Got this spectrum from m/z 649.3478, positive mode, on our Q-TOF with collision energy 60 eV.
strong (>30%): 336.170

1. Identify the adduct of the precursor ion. [2M+Na]+
2. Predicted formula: C18H23N3O2
3. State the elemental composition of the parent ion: C36H46N6NaO4+
